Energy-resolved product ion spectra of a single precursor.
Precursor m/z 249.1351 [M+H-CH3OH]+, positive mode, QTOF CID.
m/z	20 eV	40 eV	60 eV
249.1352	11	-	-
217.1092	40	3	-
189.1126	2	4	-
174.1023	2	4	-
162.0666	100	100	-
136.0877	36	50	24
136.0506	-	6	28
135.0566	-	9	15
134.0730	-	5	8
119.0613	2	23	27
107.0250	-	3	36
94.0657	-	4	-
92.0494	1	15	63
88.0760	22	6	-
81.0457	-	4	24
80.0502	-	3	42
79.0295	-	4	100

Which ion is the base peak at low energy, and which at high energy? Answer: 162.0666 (C8H8N3O+) and 79.0295 (C4H3N2+), respectively.
fragments: 217.1092 C11H13N4O+, 162.0666 C8H8N3O+, 136.0877 C7H10N3+, 136.0506 C6H6N3O+, 119.0613 C7H7N2+, 107.0250 C5H3N2O+, 88.0760 C4H10NO+, 81.0457 C4H5N2+
formula: C13H20N4O3
smiles: COC(OC)C(C)NC(=O)Nc1ccc(C2CC2)nn1
name: 1-(6-cyclopropylpyridazin-3-yl)-3-(1,1-dimethoxypropan-2-yl)urea
